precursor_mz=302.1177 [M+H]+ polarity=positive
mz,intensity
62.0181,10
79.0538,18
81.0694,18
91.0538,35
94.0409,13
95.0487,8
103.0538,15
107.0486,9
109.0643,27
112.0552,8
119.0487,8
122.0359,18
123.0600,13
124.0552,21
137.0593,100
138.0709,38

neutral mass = 301.1114
candidate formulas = C13H15N7S (-1.8 ppm), C17H16FNO3 (-3.3 ppm), C10H21FNO6P (+4.6 ppm); 22 CHNOPSFCl formulas within 5 ppm
formula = C17H16FNO3
fragments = 138.0709 C8H9FN+, 137.0593 C8H9O2+, 91.0538 C7H7+
smiles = COc1cccc2c1OC(C)C(=O)N(c1ccccc1F)C2
instrument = Orbitrap ID-X
collision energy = 60% (normalized)
